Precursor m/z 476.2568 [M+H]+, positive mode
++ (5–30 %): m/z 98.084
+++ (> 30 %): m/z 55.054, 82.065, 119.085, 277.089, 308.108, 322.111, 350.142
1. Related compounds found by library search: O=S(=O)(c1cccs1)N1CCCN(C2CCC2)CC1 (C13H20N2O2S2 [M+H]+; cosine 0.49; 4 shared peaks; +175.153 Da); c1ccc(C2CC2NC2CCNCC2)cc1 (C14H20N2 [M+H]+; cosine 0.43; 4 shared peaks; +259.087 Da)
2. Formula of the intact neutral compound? C26H30FN7O
3. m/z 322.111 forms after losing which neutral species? C9H18N2
4. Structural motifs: methoxy, tertiary amine, benzene ring, pyridine, piperidine, piperazine, pyrazole
5. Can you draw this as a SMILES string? COc1cc2c(-c3cnn4cc(N5CCC(N6CCN(C)CC6)CC5)cnc34)ccnc2cc1F
6. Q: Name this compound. ALK2-IN-4
7. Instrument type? Orbitrap ID-X
8. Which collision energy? NCE 60
